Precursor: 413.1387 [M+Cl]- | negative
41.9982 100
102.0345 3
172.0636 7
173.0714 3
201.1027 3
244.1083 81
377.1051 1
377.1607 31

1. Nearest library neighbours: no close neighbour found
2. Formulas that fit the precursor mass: C21H22N4O3 (+0.3 ppm), C14H27F4N2O3P (-0.6 ppm), C20H27ClN2O3 (-4.6 ppm); 45 CHNOPSFCl formulas within 5 ppm
3. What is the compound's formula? C21H22N4O3
4. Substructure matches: amide, methoxy, nitrile, benzene ring, pyridine
5. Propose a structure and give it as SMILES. CCOc1ncc(C)c2c1C(c1ccc(C#N)cc1OC)C(C(N)=O)=C(C)N2
6. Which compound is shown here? Finerenone
7. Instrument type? Orbitrap ID-X, MSn scans merged into one pseudo-MS2
8. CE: stepped or merged NCE 15/20/40/60
